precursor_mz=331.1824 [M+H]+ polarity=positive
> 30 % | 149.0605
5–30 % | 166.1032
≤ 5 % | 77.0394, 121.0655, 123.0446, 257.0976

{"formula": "C19H23FN2O2", "fragments": "166.1032 C10H13FN+, 149.0605 C9H9O2+, 123.0446 C7H7O2+", "smiles": "CN(C)C(CNCc1ccc2c(c1)OCCO2)c1cccc(F)c1", "name": "[(2,3-dihydro-1,4-benzodioxin-6-yl)methyl][2-(dimethylamino)-2-(3-fluorophenyl)ethyl]amine", "instrument": "Bruker timsTOF Pro 2", "collision_energy": "40 eV", "ccs": "176.4"}
